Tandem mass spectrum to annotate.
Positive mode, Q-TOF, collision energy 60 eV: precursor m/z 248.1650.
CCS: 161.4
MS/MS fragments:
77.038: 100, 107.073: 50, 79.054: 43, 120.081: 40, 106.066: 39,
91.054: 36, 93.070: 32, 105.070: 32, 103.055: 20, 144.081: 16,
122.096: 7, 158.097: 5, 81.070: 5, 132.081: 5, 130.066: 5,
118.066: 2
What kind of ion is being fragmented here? [M+H]+. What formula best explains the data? C15H21NO2. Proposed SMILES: C1C(C)OCCC1C(=O)Nc1ccc(C)c(C)c1.
